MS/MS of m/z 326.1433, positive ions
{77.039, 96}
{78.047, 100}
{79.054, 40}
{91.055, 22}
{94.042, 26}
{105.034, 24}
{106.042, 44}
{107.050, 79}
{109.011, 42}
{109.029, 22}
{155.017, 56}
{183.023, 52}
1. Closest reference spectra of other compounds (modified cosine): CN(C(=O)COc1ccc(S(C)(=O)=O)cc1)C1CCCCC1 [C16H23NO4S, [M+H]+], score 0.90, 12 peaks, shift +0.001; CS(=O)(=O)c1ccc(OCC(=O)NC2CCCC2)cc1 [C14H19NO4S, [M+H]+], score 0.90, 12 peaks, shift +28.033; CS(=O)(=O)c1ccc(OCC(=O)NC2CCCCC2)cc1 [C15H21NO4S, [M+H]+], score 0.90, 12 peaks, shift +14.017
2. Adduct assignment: [M+H]+
3. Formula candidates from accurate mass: C9H20F5N5S (+0.2 ppm), C11H18F3N5O3 (-0.5 ppm), C16H23NO4S (+3.8 ppm), C15H26Cl2FNO (-4.7 ppm), C9H17F6N5O (+7.1 ppm); 36 CHNOPSFCl formulas within 10 ppm
4. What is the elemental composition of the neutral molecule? C16H23NO4S
5. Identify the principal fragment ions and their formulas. 155.017 C7H7O2S+; 109.011 C6H5S+; 107.050 C7H7O+; 106.042 C7H6O+; 94.042 C6H6O+; 79.054 C6H7+; 78.047 C6H6+; 77.039 C6H5+
6. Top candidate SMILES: C1CCCCCC1NC(=O)COc1ccc(S(C)(=O)=O)cc1
7. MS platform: Bruker timsTOF Pro 2
8. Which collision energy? 60 eV
